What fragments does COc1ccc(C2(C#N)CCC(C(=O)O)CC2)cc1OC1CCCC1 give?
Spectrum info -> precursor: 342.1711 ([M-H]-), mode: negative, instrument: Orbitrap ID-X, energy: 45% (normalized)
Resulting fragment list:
**major (> 30 %)** 214.086
**moderate (5–30 %)** 342.169,230.117,228.101,215.093,203.106,188.083
**minor (≤ 5 %)** 283.156
